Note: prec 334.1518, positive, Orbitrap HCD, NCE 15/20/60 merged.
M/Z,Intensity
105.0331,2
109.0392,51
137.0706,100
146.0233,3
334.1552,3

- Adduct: [M+Na]+
- Theoretical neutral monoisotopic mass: 311.1634
- Deduce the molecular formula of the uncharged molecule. C18H21N3O2
